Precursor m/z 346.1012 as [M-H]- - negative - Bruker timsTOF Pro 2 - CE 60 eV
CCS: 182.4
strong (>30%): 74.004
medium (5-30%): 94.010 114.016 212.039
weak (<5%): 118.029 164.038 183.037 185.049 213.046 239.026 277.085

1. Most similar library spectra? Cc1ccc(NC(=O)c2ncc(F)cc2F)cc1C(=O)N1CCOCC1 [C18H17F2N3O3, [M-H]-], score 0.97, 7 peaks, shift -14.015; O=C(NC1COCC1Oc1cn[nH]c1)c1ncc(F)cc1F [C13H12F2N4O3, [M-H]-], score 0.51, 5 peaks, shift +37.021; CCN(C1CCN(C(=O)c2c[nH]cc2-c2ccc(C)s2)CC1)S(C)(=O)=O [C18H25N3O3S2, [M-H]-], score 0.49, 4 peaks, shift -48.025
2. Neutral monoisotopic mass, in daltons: 347.1081
3. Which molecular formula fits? C17H15F2N3O3
4. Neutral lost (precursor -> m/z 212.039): C5H9FNO2
5. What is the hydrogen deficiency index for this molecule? 11
6. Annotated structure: O=C(Nc1cccc(C(=O)N2CCOCC2)c1)c1ncc(F)cc1F
